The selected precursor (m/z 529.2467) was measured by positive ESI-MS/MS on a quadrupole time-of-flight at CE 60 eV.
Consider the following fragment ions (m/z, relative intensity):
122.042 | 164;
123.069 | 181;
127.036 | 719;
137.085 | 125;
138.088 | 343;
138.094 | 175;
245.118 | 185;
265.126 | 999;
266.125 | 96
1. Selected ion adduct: [2M+H]+
2. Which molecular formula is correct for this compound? C13H14F2N4
3. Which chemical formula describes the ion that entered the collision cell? C26H29F4N8+
4. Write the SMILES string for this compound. Cn1c(NCc2ccc(F)c(F)c2)nnc1C1CC1
